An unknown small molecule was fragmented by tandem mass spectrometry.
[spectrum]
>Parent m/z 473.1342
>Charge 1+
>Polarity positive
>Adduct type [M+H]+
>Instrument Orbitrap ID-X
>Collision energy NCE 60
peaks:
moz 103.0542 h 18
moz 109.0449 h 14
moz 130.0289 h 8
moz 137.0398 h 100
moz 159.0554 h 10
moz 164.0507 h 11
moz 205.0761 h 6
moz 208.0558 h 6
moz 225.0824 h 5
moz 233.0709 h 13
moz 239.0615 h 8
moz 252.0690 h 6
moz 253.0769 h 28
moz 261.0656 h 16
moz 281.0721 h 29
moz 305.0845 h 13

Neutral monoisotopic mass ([M+H]+): 473.1342 - 1.0073 = 472.1269 Da
Candidates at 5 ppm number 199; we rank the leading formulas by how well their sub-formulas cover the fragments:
C24H22F2N2O4S +0.2 ppm, 100%
C22H16F4N6O2 -0.3 ppm, 100%
C13H18F5N10O2P -0.6 ppm, 100%
C22H24F4N2OS2 +0.6 ppm, 96%
Equal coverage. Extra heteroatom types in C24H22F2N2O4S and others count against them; C22H16F4N6O2 stands (-0.3 ppm, RDBE 16).
Fragment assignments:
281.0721 C16H10FN2O2+, loss of C6H7F3N4
261.0656 C16H9N2O2+, loss of C6H8F4N4
253.0769 C15H10FN2O+, loss of C7H7F3N4O
137.0398 C8H6FO+, loss of C14H11F3N6O
109.0449 C7H6F+, loss of C15H11F3N6O2; fluorobenzyl
For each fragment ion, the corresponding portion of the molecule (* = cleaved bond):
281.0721 *C(=O)c1cc(Cc2n[nH]c(=O)c3ccccc23)ccc1F
261.0656 *C(=O)c1cc(Cc2n[nH]c(=O)c3ccccc23)ccc1*
253.0769 *c1cc(Cc2n[nH]c(=O)c3ccccc23)ccc1F
137.0398 *Cc1ccc(F)c(C(*)=O)c1
The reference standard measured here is Fluzoparib, C22H16F4N6O2, O=C(c1cc(Cc2n[nH]c(=O)c3ccccc23)ccc1F)N1CCn2nc(C(F)(F)F)nc2C1.
